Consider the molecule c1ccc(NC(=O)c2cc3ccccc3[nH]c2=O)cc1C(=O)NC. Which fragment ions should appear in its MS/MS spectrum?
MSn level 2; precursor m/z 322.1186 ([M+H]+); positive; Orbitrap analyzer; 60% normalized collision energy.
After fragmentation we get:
strong (>30%): 116.049 [C8H6N+] 190.050
medium (5-30%): 106.065 [C7H8N+] 128.049 [C9H6N+] 146.060 [C9H8NO+] 162.055 [C9H8NO2+] 172.039 [C10H6NO2+]
weak (<5%): 89.038 [C7H5+]
